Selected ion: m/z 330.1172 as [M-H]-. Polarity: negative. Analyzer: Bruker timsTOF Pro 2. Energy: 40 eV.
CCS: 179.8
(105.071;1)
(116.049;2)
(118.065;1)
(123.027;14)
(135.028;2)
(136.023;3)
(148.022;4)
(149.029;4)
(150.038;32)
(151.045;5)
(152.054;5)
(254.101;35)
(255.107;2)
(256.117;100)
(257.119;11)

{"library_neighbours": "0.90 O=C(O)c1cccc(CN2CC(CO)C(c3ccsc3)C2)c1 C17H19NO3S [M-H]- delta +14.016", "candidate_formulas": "C18H21NO3S (+0.8 ppm), C14H20F2N3O2P (-5.0 ppm), C9H20F2N5O4P (+7.2 ppm), C10H18ClN9O2 (-8.2 ppm); 53 CHNOPSFCl formulas within 10 ppm", "formula": "C18H21NO3S", "fragments": "256.117 C16H18NS-; 254.101 C16H16NS-; 150.038 C8H8NS-", "smiles": "Cc1ccccc1C(C(=O)O)N1CC(CO)C(c2ccsc2)C1"}
